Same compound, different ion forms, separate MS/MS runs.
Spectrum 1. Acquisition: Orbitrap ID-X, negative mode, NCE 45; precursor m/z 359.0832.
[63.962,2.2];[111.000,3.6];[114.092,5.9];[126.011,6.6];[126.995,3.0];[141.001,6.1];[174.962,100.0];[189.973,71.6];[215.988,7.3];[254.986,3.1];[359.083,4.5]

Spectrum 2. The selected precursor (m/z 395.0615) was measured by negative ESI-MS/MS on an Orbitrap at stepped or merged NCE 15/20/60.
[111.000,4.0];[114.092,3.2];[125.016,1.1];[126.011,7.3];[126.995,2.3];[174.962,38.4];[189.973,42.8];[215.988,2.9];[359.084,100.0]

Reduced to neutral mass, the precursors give 360.0905 from 359.0832 as [M-H]-; 360.0921 from 395.0615 as [M+Cl]-.
Formula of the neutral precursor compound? C15H21ClN2O4S
Assign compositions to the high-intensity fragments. from the [M+Cl]- precursor, 359.084 C15H20ClN2O4S-, 189.973 C6H5ClNO2S-, 174.962 C6H4ClO2S-, 114.092 C6H12NO-, 111.000 C6H4Cl-
Structure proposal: CC(NS(=O)(=O)c1ccc(Cl)cc1)C(=O)NCC1(O)CCCC1
